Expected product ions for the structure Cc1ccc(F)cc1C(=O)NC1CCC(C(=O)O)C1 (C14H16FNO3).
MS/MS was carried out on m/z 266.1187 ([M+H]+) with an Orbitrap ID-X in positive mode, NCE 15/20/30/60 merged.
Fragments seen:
137.0396	100.0%
109.0445	70.4%
266.1187	23.5%
220.1133	10.8%
112.0756	9.6%
67.0540	7.6%
248.1081	6.3%
125.0394	4.9%
